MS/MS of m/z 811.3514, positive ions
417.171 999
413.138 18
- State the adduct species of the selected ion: [2M+Na]+
- Formula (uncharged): C22H23FN4O2
- Sum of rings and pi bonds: 13
- Which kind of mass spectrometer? Bruker timsTOF Pro 2
- CE: 20 eV
- Collision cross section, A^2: 266.8
